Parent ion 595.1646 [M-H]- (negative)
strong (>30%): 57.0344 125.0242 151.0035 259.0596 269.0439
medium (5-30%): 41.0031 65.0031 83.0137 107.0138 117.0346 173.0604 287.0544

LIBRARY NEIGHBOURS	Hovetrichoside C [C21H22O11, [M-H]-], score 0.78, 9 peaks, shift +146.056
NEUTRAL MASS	596.1741
CANDIDATE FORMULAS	C22H27Cl2F5N10 (+0.2 ppm), C26H33ClF4N2O5S (-2.7 ppm), C27H32O15 (-3.8 ppm); 429 CHNOPSFCl formulas within 5 ppm
FORMULA	C27H32O15
FRAGMENTS	269.0439 C15H9O5-, 259.0596 C14H11O5-, 151.0035 C7H3O4-, 125.0242 C6H5O3-, 57.0344 C3H5O-
CLASS	Flavonoids / Flavonoid glycosides
SMILES	CC1OC(OCC2OC(Oc3cc(O)cc4c3C(=O)C(O)(Cc3ccc(O)cc3)O4)C(O)C(O)C2O)C(O)C(O)C1O
INSTRUMENT	Orbitrap ID-X, MSn scans merged into one pseudo-MS2
COLLISION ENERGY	merged NCE 20/40/45/60
